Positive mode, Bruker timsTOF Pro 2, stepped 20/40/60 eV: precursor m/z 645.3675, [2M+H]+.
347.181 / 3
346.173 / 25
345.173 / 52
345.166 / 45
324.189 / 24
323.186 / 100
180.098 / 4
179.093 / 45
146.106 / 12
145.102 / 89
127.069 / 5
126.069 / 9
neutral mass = 322.1794
formula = C19H22N4O
precursor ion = C38H45N8O2+
groups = amide, nitrile, benzene ring, pyrazole
smiles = Cc1c(C(=O)NC2c3ccccc3CCC2C)cnn1CCC#N
